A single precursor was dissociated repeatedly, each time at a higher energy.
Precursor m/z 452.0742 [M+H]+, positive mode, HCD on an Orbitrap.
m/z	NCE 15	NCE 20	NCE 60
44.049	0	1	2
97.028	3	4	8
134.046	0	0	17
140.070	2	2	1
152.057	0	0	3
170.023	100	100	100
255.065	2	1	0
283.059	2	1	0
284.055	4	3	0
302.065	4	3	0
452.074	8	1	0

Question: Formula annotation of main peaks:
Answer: 170.023 C5H5ClN5+; 134.046 C5H4N5+
Question: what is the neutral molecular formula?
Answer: C13H18ClN7O7S
Question: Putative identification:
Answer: Ascamycin
Question: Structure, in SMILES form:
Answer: CC(N)C(=O)NS(=O)(=O)OCC1OC(n2cnc3c(N)nc(Cl)nc32)C(O)C1O
Question: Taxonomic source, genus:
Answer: Streptomyces
